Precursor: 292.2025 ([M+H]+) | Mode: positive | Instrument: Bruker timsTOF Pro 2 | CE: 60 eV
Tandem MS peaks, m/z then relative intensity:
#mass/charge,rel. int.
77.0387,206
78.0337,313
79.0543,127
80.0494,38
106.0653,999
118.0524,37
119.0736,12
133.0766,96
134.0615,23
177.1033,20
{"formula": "C16H25N3O2", "smiles": "C(=O)(c1ncccc1CC)N1CCCN(C(C)CO)CC1"}
